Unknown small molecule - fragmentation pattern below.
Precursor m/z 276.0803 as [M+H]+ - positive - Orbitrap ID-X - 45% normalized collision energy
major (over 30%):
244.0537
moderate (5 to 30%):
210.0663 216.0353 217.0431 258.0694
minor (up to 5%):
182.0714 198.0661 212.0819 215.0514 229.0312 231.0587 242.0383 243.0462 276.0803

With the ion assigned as [M+H]+, the free molecule has mass 276.0803 - 1.0073 = 275.0730.
16 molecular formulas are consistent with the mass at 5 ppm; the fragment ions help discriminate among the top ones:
C7H12F3N3O5 +0.4 ppm, 83%
C13H13N3O2S +0.6 ppm, 98%
C12H15ClFNO3 +2.1 ppm, 81%
A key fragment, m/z 210.0663, matches C12H8N3O+ derived from C13H13N3O2S and has no counterpart in C7H12F3N3O5.
Note: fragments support C13H13N3O2S best. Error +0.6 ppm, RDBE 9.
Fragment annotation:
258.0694 C13H12N3OS+, loss of water (H2O)
244.0537 C12H10N3OS+, loss of methanol (CH4O)
243.0462 C12H9N3OS+, loss of CH5O
217.0431 C11H9N2OS+, loss of C2H5NO
216.0353 C11H8N2OS+, loss of C2H6NO
212.0819 C12H10N3O+, loss of CH4OS
210.0663 C12H8N3O+, loss of CH6OS
182.0714 C11H8N3+, loss of C2H6O2S
Product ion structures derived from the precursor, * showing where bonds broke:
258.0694 *N=Cc1nc(-c2ccccn2)cc(OC)c1SC
244.0537 *c1cc(-c2ccccn2)nc(C=NO)c1SC
243.0462 *c1cc(-c2ccccn2)nc(C=NO)c1SC
212.0819 *N=Cc1nc(-c2ccccn2)cc(OC)c1*
Class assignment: Bipyridines and oligopyridines
These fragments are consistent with Collismycin A, C13H13N3O2S (CSc1c(OC)cc(-c2ccccn2)nc1C=NO).
